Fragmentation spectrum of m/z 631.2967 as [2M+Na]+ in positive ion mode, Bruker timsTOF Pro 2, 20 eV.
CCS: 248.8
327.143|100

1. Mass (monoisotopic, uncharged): 304.1535
2. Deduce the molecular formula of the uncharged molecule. C15H20N4O3
3. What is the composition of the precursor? C30H40N8NaO6+
4. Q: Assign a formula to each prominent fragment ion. 327.143 C15H20N4NaO3+
